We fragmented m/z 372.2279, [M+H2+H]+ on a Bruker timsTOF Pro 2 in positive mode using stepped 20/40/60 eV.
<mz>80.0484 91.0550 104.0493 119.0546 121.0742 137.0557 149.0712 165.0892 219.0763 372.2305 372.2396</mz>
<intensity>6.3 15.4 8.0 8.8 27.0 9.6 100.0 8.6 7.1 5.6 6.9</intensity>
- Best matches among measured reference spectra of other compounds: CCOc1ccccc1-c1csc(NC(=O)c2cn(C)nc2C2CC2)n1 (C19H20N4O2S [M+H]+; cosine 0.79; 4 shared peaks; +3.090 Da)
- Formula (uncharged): C21H27N3O3
- For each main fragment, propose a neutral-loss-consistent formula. 149.0712 C8H9N2O+, 104.0493 C7H6N+, 91.0550 C7H7+
- Interpret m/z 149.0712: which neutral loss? C13H21NO2
- Any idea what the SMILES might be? CCOc1cc2c(cc1OCC)CN(C(=O)c1cn(C)nc1C1CC1)CC2
- What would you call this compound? 2-(3-cyclopropyl-1-methyl-1H-pyrazole-4-carbonyl)-6,7-diethoxy-1,2,3,4-tetrahydroisoquinoline
